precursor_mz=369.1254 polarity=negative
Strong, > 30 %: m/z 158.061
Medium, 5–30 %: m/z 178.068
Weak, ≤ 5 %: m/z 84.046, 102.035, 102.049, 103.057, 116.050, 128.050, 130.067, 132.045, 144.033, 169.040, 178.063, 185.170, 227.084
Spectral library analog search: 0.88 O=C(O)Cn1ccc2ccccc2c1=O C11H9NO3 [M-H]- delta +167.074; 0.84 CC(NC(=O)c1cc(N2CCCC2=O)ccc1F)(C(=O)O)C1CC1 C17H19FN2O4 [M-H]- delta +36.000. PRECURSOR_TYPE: [M-H]-. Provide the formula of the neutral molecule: C20H19FN2O4. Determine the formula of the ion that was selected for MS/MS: C20H18FN2O4-. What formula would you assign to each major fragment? 178.068 C10H9FNO-, 158.061 C10H8NO-, 132.045 C8H6NO-, 116.050 C8H6N-. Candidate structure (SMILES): O=C(NC(Cc1ccccc1)C(=O)O)c1cc(N2CCCC2=O)ccc1F. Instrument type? Bruker timsTOF Pro 2. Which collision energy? 60 eV. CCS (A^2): 260.6.
